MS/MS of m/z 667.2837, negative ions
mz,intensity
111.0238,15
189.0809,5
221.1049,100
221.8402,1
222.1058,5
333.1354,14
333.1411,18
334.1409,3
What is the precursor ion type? [2M-H]-. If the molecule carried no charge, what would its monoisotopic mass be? 334.1441. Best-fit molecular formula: C16H19FN4O3. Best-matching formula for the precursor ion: C32H37F2N8O6-. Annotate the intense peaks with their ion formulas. 221.1049 C10H13N4O2-. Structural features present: amide, methoxy, benzene ring, pyrrolidine, aryl fluoride. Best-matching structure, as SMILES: COC1CC(c2ncn[nH]2)N(C(=O)CCOc2ccc(F)cc2)C1. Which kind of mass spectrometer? Bruker timsTOF Pro 2. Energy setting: 20/40/60 eV combined. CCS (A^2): 244.3.
